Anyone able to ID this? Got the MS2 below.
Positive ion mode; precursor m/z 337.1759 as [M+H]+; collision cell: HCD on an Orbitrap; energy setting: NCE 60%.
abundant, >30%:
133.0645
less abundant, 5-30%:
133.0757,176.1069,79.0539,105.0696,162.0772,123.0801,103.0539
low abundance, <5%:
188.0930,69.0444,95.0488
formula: C18H20N6O
smiles: CCc1ccc(C(=O)NCCNc2cc(-n3cccn3)ncn2)cc1
